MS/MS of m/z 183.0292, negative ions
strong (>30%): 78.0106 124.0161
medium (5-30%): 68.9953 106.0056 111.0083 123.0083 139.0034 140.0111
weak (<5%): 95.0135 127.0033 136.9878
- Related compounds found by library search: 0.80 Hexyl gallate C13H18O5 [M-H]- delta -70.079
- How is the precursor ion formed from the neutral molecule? [M-H]-
- So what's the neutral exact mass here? 184.0372
- Give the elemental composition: C8H8O5
- Write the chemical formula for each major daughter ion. 140.0111 C6H4O4-, 124.0161 C6H4O3-, 78.0106 C5H2O-
- Assigned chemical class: Benzoic acids and derivatives
- Identify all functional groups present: ester; phenol; methoxy; benzene ring
- Structure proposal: COC(=O)c1cc(O)c(O)c(O)c1
- Annotated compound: Methyl gallate
- Which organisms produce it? Haematoxylum campechianum, Paeonia emodi, among others
- Which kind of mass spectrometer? Orbitrap ID-X
- Collision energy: 60% (normalized)
